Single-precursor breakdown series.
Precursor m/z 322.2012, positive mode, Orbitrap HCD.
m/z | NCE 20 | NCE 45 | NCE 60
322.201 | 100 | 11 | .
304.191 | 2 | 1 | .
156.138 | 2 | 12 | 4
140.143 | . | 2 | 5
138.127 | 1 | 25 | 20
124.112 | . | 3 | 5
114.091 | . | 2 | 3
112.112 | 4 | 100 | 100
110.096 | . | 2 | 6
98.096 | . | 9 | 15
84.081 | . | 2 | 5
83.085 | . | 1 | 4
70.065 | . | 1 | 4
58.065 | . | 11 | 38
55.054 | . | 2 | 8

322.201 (C18H28NO4+) rules the low-energy spectrum, and 112.112 (C7H14N+) rules the high-energy one.
Question: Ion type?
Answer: [M+H]+
Question: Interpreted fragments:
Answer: 156.138 C9H18NO+, 138.127 C9H16N+, 112.112 C7H14N+, 98.096 C6H12N+, 58.065 C3H8N+
Question: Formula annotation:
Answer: C18H27NO4
Question: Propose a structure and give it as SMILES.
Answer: COc1cc(C(C)=O)ccc1OCC(O)CN1CCCCCC1
